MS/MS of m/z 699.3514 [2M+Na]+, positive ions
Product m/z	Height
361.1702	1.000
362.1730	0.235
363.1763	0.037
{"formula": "C18H24F2N2O2", "instrument": "Bruker timsTOF Pro 2", "collision_energy": "20/40/60 eV combined", "ccs": "259.2"}
